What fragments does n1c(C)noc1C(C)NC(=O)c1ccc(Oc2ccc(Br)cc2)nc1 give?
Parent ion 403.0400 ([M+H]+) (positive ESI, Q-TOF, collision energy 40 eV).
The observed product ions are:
**medium (5–30 %)** 141.058 [C10H7N+] 147.056 [C8H7N2O+] 197.048 [C10H5N4O+] 198.055 [C12H8NO2+] 248.979 249.973
**strong (> 30 %)** 169.053 [C9H5N4+] 275.966 [C12H7BrNO2+] 319.008 [C14H12BrN2O2+]
